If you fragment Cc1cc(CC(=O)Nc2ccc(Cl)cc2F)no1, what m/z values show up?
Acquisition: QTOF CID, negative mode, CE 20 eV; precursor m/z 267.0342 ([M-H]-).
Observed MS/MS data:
peak_mz: 247.0275; 96.0453; 192.0220; 151.9913; 94.0308; 191.0013; 78.0350; 69.0348
INTENSITY: 100; 64; 38; 10; 10; 8; 6; 4
annotation: C12H8ClN2O2-; C5H6NO-; -; C7H3ClNO-; -; -; C5H4N-; -
